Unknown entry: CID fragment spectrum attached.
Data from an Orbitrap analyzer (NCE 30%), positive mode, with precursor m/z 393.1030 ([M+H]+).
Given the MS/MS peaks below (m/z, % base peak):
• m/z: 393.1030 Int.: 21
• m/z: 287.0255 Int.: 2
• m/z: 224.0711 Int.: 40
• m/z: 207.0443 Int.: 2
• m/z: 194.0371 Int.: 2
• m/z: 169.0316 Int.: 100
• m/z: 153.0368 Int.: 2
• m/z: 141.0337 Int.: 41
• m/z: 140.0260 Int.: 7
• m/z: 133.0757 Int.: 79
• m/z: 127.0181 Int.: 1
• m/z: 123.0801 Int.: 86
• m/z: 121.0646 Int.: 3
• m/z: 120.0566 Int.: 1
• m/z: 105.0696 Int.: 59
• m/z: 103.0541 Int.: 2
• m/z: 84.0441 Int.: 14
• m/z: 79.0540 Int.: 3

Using [M+H]+, the arithmetic 393.1030 - 1.0073 gives 392.0957 Da for M.
Elemental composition C19H21ClN2O3S (-1.1 ppm, RDBE 10), picked from 90 formulas within 5 ppm.
Taking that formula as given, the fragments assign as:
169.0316 C8H9O2S+, loss of C11H13ClN2O
141.0337 C10H5O+, loss of C9H17ClN2O2S
140.0260 C7H7ClN+, loss of C12H15NO3S
105.0696 C8H9+, loss of C11H13ClN2O3S
84.0441 C4H6NO+, loss of C15H16ClNO2S
79.0540 C6H7+, loss of C13H15ClN2O3S
Explained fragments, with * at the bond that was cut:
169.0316 *S(=O)(=O)c1ccc(C)cc1C
140.0260 *CN(*)c1ccc(Cl)cc1
105.0696 *c1ccc(C)cc1C
84.0441 *C1CC(=O)N(*)C1
These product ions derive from N1(c2ccc(Cl)cc2)CC(CNS(=O)(=O)c2ccc(C)cc2C)CC1=O, molecular formula C19H21ClN2O3S.
